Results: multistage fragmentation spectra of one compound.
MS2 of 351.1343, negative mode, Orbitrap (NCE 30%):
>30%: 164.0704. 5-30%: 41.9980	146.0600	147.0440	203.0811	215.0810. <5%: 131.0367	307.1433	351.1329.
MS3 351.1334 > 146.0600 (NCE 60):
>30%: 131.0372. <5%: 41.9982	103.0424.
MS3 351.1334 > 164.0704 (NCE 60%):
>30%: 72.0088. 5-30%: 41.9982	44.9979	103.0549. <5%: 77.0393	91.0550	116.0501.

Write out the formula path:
C20H19N2O4- -(C11H11NO3)-> C9H8NO-
adduct	[M-H]-
formula	C20H20N2O4
class	Carboxylic acids and derivatives / Amino acids, peptides, and analogues
smiles	COc1ccc2c(ccn2CC(=O)NC(Cc2ccccc2)C(=O)O)c1
